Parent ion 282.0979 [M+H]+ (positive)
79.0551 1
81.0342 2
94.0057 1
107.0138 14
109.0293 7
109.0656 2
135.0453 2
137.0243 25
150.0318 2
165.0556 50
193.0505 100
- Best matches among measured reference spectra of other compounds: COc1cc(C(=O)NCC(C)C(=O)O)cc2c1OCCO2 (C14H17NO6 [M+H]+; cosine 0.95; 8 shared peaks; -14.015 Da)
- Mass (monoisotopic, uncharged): 281.0899
- Formulas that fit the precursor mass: C9H12ClN9 (+0.7 ppm), C10H16FNO7 (-1.6 ppm), C13H15NO6 (+2.4 ppm), C11H17F2NO3S (+3.2 ppm), C10H19NO6S (-9.6 ppm); 23 CHNOPSFCl formulas within 10 ppm
- Write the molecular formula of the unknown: C13H15NO6
- Product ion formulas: 193.0505 C10H9O4+, 165.0556 C9H9O3+, 137.0243 C7H5O3+
- Identify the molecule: 3-[(8-methoxy-2,3-dihydro-1,4-benzodioxin-6-yl)formamido]propanoic acid
- Output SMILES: C1COc2c(OC)cc(C(=O)NCCC(=O)O)cc2O1
- Instrument: Bruker timsTOF Pro 2
- Collision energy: 40 eV
- Collision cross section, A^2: 164.4
